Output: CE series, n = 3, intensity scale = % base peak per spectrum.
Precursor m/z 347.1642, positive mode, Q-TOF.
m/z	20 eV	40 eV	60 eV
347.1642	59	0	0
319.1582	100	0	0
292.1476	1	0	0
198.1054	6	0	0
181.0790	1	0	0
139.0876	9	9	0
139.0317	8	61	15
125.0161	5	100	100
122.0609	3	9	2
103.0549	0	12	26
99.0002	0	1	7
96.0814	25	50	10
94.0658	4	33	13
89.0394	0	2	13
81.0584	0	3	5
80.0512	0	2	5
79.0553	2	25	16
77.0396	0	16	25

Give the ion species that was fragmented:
[M+H]+
List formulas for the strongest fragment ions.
125.0161 C7H6Cl+, 96.0814 C6H10N+, 94.0658 C6H8N+, 89.0394 C7H5+, 79.0553 C6H7+, 77.0396 C6H5+
Formula:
C18H23ClN4O
Molecular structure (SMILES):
CC(C)(CNC(=O)C1CCc2[nH]nnc2C1)Cc1cccc(Cl)c1
